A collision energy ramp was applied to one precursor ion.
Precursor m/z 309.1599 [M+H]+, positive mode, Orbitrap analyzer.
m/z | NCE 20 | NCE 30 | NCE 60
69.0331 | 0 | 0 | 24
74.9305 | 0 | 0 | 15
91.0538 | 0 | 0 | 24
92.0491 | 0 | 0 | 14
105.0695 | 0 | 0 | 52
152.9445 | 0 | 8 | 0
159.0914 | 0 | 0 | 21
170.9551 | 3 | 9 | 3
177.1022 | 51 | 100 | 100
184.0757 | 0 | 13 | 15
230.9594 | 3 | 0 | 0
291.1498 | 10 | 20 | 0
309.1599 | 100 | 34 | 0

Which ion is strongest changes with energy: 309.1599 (C19H21N2O2+) at the low end, 177.1022 (C10H13N2O+) at the high end.
Which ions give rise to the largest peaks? 291.1498 C19H19N2O+; 184.0757 C12H10NO+; 177.1022 C10H13N2O+; 159.0914 C10H11N2+; 105.0695 C8H9+; 92.0491 C6H6N+; 91.0538 C7H7+; 69.0331 C4H5O+. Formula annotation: C19H20N2O2. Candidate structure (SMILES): O=C(CCc1ccccc1)Nc1cccc(N2CCCC2=O)c1. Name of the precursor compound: N-[3-(2-oxopyrrolidin-1-yl)phenyl]-3-phenylpropanamide.
